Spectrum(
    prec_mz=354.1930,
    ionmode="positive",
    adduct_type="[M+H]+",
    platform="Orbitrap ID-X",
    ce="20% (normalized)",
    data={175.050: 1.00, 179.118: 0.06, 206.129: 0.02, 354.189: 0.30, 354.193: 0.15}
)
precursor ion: C19H24N5O2+
formula: C19H23N5O2
rdbe: 11
groups: amide, benzene ring, piperidine, imidazole, pyrazole
smiles: CCn1cc(C2CCN(C(=O)c3ccc4[nH]c(=O)n(C)c4c3)CC2)cn1
